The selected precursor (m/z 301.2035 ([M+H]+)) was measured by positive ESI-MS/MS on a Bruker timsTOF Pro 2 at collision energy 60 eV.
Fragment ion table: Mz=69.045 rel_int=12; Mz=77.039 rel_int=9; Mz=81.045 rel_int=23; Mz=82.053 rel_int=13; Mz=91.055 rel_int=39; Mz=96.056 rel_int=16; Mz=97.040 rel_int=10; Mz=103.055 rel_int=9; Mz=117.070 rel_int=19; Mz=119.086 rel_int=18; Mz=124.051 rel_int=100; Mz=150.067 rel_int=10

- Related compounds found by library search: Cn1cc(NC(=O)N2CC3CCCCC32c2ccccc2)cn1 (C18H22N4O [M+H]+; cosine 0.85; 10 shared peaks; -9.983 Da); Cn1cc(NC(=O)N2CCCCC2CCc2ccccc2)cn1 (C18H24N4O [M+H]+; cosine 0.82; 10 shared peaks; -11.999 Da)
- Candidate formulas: C14H25FN4O2 (+0.2 ppm), C17H24N4O (+4.0 ppm), C16H28O5 (+8.5 ppm), C10H21FN10 (+9.2 ppm); 11 CHNOPSFCl formulas within 10 ppm
- What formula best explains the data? C17H24N4O
- Top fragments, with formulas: 124.051 C5H6N3O+; 119.086 C9H11+; 117.070 C9H9+; 96.056 C4H6N3+; 91.055 C7H7+; 82.053 C4H6N2+; 81.045 C4H5N2+; 69.045 C3H5N2+
- SMILES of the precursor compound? Cc1ccccc1CCNC(=O)Nc1cn(C)nc1C(C)C
- State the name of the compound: 3-[1-methyl-3-(propan-2-yl)-1H-pyrazol-4-yl]-1-[2-(2-methylphenyl)ethyl]urea
